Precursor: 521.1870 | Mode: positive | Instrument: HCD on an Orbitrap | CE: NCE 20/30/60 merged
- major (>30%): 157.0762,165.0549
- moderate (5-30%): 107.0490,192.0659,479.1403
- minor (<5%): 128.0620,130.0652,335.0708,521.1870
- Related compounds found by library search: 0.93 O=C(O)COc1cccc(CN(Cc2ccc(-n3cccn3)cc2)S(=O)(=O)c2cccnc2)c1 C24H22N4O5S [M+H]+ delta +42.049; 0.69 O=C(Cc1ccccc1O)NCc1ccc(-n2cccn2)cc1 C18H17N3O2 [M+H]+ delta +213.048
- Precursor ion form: [M+H]+
- Formula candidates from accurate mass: C30H27F3N2OS (+0.2 ppm), C23H35F2N2O3PS2 (+0.5 ppm), C27H28N4O5S (+3.2 ppm), C14H34Cl2F3N8O3P (-4.5 ppm); 225 CHNOPSFCl formulas within 5 ppm
- Proposed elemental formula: C27H28N4O5S
- Give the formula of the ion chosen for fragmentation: C27H29N4O5S+
- What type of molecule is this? Organoheterocyclic compounds > Azoles > Pyrazoles
- Which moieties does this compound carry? ester, sulfonamide, benzene ring, pyridine, pyrazole
- Top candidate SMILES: c1cc(-n2cccn2)ccc1CN(Cc1cccc(OCC(=O)OC(C)C)c1)S(=O)(=O)c1cccnc1
- Library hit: Taprenepag isopropyl
